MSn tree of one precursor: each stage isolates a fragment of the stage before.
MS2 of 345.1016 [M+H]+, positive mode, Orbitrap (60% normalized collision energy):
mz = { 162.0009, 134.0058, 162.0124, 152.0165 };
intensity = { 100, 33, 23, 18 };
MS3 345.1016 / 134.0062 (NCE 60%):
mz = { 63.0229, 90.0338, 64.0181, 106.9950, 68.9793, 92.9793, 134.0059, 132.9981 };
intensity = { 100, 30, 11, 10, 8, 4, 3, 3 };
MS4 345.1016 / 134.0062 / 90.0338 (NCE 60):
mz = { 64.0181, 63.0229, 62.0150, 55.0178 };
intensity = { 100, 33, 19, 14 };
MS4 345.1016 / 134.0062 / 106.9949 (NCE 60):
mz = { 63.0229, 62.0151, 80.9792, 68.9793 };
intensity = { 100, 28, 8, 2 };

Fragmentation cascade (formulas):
C16H17N4O3S+, minus C9H13N3O3 gives C7H4NS+, minus CS gives C6H4N+
C16H17N4O3S+, minus C9H13N3O3 gives C7H4NS+, minus CHN gives C6H3S+
{"formula": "C16H16N4O3S", "smiles": "CN1C(=O)NC2(CCN(C(=O)c3ccc4ncsc4c3)CC2)C1=O"}
